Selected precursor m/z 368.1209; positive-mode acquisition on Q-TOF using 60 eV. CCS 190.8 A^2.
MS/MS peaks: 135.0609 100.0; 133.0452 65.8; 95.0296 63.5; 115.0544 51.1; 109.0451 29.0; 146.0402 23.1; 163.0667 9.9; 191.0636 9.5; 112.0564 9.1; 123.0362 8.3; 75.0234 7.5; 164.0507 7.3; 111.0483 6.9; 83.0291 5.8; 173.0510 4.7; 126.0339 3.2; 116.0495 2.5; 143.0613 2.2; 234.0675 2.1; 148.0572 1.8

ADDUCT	[M+H]+
FORMULA	C20H15F2N3O2
SMILES	O=C(NC1CCc2cc(F)ccc21)c1ccc(=O)n(-c2ccc(F)cc2)n1
